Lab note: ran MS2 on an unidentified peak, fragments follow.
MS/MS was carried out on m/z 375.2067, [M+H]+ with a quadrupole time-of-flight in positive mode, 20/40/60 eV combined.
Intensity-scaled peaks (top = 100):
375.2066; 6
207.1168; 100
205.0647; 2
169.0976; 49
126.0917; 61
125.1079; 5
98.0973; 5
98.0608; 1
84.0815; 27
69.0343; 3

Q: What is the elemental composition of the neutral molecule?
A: C16H30N4O4S
Q: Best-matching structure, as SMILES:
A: N1(C(=O)NC(C)CN2CCCC2=O)CCC(N(CC)S(C)(=O)=O)CC1
